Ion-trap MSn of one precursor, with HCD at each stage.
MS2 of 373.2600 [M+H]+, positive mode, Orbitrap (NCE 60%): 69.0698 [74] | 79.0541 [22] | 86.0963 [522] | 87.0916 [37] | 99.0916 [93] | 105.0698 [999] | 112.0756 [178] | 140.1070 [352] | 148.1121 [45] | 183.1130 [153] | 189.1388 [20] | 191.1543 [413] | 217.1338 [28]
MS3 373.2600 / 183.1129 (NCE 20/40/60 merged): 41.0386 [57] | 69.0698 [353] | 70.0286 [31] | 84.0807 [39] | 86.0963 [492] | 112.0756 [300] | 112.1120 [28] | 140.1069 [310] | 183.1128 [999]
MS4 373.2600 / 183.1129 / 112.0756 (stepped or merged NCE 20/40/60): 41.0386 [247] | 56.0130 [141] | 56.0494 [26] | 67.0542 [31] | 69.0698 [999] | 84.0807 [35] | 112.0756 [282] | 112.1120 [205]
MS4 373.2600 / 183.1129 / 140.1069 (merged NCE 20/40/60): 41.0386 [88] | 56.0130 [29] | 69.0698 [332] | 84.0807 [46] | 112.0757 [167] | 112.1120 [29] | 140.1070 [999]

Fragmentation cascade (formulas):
C21H33N4O2+, minus C12H18N2 gives C9H15N2O2+, minus C3H5NO gives C6H10NO+
C21H33N4O2+, minus C12H18N2 gives C9H15N2O2+, minus CHNO gives C8H14NO+
{"formula": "C21H32N4O2", "smiles": "O=C(CCNC(=O)N1CCN(CCc2ccccc2)CC1)N1CCCCC1"}
